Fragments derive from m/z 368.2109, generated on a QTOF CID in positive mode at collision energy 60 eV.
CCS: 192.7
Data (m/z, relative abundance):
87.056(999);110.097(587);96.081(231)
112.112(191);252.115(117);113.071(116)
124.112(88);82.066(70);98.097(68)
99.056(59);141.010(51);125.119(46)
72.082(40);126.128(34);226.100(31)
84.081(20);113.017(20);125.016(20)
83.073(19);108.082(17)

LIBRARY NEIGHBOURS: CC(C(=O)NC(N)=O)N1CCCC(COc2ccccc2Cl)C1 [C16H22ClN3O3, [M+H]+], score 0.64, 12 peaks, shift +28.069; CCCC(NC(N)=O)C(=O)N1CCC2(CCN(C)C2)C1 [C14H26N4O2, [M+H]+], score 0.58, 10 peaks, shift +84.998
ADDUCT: [M+H]+
FORMULA: C19H30ClN3O2
SMILES: N(CCN1CCCC(COc2ccccc2Cl)C1)C(=O)NC(C)(C)C
